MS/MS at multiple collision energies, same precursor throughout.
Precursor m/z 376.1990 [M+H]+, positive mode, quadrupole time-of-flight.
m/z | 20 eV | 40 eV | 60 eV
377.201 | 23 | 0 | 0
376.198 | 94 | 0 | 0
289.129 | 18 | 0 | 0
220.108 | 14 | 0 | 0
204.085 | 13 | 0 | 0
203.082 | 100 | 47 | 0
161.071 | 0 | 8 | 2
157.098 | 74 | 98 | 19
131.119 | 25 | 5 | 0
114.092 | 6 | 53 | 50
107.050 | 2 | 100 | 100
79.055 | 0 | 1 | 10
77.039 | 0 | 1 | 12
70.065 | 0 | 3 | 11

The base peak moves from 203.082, C11H11N2O2+, at the lowest energy to 107.050, C7H7O+, at the highest.
Main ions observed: 289.129 C14H17N4O3+, 220.108 C11H14N3O2+, 203.082 C11H11N2O2+, 157.098 C7H13N2O2+, 131.119 C6H15N2O+, 114.092 C6H12NO+, 107.050 C7H7O+, 79.055 C6H7+. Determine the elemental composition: C18H25N5O4. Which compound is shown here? 3-[(2-methoxyphenyl)(5-methyl-1,2,4-oxadiazol-3-yl)methyl]-1-[2-(morpholin-4-yl)ethyl]urea. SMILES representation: COc1ccccc1C(NC(=O)NCCN1CCOCC1)c1noc(C)n1.
